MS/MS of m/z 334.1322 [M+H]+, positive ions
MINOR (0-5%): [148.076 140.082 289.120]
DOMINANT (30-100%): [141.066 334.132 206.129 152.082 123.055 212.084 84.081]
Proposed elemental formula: C17H20ClN3O2. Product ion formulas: 212.084 C11H15ClNO+; 206.129 C11H16N3O+; 152.082 C7H10N3O+; 123.055 C6H7N2O+; 84.081 C5H10N+. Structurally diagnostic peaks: 84.081 = tetrahydropyridinium (piperidine type). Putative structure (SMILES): Cc1[nH]nc(C(=O)N2CCC(Oc3ccccc3Cl)CC2)c1C. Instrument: Orbitrap ID-X. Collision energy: NCE 20%.
